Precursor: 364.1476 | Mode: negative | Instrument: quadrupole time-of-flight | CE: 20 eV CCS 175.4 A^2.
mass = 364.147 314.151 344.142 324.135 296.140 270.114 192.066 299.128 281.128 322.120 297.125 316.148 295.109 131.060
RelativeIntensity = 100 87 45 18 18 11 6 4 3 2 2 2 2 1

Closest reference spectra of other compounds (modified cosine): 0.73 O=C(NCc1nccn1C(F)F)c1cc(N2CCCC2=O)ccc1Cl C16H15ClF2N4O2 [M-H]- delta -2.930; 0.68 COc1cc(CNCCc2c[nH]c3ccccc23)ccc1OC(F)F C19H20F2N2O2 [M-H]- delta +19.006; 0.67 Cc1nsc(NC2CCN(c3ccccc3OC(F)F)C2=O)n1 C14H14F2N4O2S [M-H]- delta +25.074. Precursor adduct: [M-H]-. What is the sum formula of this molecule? C18H21F2N3O3. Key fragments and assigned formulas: 344.142 C18H19FN3O3-, 324.135 C18H18N3O3-, 314.151 C17H20N3O3-, 299.128 C16H17N3O3-, 296.140 C17H18N3O2-, 281.128 C17H17N2O2-, 192.066 C10H10NO3-. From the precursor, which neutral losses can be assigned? FH (hydrogen fluoride) to 344.142. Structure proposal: COc1ccc(CCNC(=O)C2CCCc3[nH]ncc32)cc1OC(F)F.
